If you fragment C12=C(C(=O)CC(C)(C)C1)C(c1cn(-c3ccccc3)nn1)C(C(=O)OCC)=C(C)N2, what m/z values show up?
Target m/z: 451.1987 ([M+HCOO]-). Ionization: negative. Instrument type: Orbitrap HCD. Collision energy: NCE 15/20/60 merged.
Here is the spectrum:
116.050 100, 144.056 44, 405.193 34
